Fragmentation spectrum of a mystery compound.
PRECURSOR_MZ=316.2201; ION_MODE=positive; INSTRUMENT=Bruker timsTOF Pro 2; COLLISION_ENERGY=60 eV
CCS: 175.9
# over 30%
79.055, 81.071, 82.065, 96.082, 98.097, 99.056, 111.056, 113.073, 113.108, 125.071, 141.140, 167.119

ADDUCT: [M+H]+
FORMULA: C16H27F2N3O
SMILES: CN1C2CCC1CN(C(=O)NCC1CCC(F)(F)CC1)CC2
NAME: N-[(4,4-difluorocyclohexyl)methyl]-9-methyl-3,9-diazabicyclo[4.2.1]nonane-3-carboxamide
